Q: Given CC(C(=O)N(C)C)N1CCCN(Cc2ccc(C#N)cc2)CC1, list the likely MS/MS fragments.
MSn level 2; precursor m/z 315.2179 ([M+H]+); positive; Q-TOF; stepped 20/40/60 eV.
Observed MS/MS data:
242.166 : 100 = C15H20N3+, 315.218 : 72 = C18H27N4O+, 116.050 : 67 = C8H6N+, 98.096 : 12 = C6H12N+, 173.108 : 8 = C11H13N2+, 84.081 : 8 = C5H10N+, 185.108 : 8 = C12H13N2+, 72.081 : 7 = C4H10N+, 159.092 : 6 = C10H11N2+, 89.039 : 6 = C7H5+, 96.081 : 6 = C6H10N+, 199.122 : 5 = C13H15N2+
